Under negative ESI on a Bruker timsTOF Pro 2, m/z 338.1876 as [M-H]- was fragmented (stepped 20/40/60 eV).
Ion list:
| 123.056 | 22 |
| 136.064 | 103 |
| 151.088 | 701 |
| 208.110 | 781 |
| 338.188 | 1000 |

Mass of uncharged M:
339.1947
Formulas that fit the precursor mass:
C20H25N3O2 (+0.6 ppm), C13H25N9S (-1.4 ppm), C13H30FN5S2 (+6.5 ppm), C13H30N3O5P (+7.6 ppm), C18H24F3N3 (+7.8 ppm); 28 CHNOPSFCl formulas within 10 ppm
What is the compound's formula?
C20H25N3O2
Annotation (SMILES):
c1ccc2c(c1)CC(N(C)C(=O)c1c(CC)c(CC)n[nH]c1=O)CC2
